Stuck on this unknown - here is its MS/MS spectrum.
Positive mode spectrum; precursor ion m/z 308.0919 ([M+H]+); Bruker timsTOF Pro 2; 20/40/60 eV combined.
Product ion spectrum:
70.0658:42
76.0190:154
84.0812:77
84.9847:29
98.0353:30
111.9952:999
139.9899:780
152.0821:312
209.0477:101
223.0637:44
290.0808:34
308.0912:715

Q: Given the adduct [M+H]+, what is the neutral mass? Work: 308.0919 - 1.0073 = 307.0846 Da.
A 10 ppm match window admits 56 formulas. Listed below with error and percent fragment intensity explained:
C10H17N3O6S +2.7 ppm, 100%
C13H14ClN5O2 +3.3 ppm, 100%
C12H14N5O3P +3.9 ppm, 100%
Fragment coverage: C13H14ClN5O2 equals C10H17N3O6S. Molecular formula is C13H14ClN5O2 (+3.3 ppm, RDBE 9).
Fragment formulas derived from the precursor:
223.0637 C11H12ClN2O+, loss of C2H3N3O
209.0477 C10H10ClN2O+, loss of C3H5N3O
152.0821 C7H10N3O+, loss of C6H5ClN2O
139.9899 C6H3ClNO+, loss of C7H12N4O
111.9952 C5H3ClN+, loss of C8H12N4O2
84.0812 C5H10N+, loss of C8H5ClN4O2; tetrahydropyridinium (piperidine type)
76.0190 C5H2N+, loss of C8H13ClN4O2
Solution: 5-[1-(5-chloropyridine-3-carbonyl)piperidin-2-yl]-2,3-dihydro-1H-1,2,4-triazol-3-one (C13H14ClN5O2), SMILES Clc1cncc(C(=O)N2CCCCC2c2nc(=O)[nH][nH]2)c1.
